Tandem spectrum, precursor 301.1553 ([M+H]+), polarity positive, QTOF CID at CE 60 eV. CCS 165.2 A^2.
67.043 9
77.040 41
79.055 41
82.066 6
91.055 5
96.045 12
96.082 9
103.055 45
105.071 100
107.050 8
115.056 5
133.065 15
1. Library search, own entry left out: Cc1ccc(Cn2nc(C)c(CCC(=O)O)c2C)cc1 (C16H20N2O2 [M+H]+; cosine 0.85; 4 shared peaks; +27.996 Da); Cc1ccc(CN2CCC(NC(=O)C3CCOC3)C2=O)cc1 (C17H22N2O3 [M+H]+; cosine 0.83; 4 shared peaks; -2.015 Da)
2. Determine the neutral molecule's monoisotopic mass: 300.1474
3. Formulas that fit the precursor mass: C14H21FN2O4 (-1.7 ppm), C17H20N2O3 (+2.1 ppm), C11H22F2N2O5 (-5.5 ppm), C17H23ClF2 (+8.0 ppm), C10H25FN4OS2 (+8.8 ppm); 33 CHNOPSFCl formulas within 10 ppm
4. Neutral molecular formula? C17H20N2O3
5. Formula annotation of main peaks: 105.071 C8H9+; 103.055 C8H7+; 79.055 C6H7+
6. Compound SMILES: CCc1noc(C)c1CNC(=O)C1COc2ccccc2C1
7. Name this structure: N-[(3-ethyl-5-methyl-1,2-oxazol-4-yl)methyl]-3,4-dihydro-2H-1-benzopyran-3-carboxamide
